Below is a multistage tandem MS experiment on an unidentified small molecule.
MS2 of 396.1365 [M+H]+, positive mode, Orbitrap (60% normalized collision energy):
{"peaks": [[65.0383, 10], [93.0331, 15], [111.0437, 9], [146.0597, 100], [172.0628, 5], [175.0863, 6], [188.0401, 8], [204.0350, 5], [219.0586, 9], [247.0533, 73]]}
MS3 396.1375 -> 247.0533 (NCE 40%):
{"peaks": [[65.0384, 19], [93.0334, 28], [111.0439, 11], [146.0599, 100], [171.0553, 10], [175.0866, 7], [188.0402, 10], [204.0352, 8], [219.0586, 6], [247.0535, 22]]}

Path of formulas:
C21H22N3O3S+ -(C9H11NO)-> C12H11N2O2S+
Question: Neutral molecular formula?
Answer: C21H21N3O3S
Question: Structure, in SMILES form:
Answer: c1cc(C)c(NC(=O)CSc2nccn(-c3ccccc3OC)c2=O)cc1C
